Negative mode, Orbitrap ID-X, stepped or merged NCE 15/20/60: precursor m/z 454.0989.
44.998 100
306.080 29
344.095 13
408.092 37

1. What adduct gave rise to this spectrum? [M+HCOO]-
2. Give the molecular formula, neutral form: C19H18ClF2N3O3
3. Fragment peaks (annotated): 408.092 C19H17ClF2N3O3-; 44.998 CHO2-
4. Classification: Organoheterocyclic compounds > Quinolines and derivatives > Quinoline carboxylic acids
5. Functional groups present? carboxylic acid; primary amine; aniline nitrogen; benzene ring; pyridine; pyrrolidine; aryl fluoride
6. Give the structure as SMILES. NC1CN(c2c(F)cc3c(=O)c(C(=O)O)cn(C4CC4F)c3c2Cl)CC12CC2
7. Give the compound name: Sitafloxacin
